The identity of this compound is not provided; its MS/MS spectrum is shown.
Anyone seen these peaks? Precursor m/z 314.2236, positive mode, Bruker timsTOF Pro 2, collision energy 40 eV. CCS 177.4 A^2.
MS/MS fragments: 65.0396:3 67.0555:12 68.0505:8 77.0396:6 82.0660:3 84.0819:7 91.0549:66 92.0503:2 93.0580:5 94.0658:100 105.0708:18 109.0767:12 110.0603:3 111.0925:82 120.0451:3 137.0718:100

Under [M+H]+, neutral M equals 314.2236 - 1.0073 = 313.2163 Da.
Candidates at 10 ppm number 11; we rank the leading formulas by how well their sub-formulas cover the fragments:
C19H27N3O +2.9 ppm, 91%
C16H28FN3O2 -0.7 ppm, 90%
C16H31N3OS -7.9 ppm, 90%
C12H24FN9 +7.8 ppm, 67%
Parsimony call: C19H27N3O (+2.9 ppm, RDBE 8) beats C16H28FN3O2, which covers the fragments equally but needs more heteroatom kinds.
Sub-formulas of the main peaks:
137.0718 C7H9N2O+, loss of C12H19N
111.0925 C6H11N2+, loss of C13H17NO
109.0767 C6H9N2+, loss of C13H19NO
105.0708 C8H9+, loss of C11H19N3O
94.0658 C6H8N+, loss of C13H20N2O
91.0549 C7H7+, loss of C12H21N3O; benzyl/tropylium
67.0555 C5H7+, loss of C14H21N3O
Parts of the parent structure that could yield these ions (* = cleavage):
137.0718 *C(=O)N1CCC(C#N)CC1
111.0925 *N1CCC(C#N)CC1
109.0767 *N1CCC(C#N)CC1
105.0708 *C(*)Cc1ccccc1
Identified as CC(C)C(CNC(=O)N1CCC(C#N)CC1)Cc1ccccc1 (molecular formula C19H27N3O).
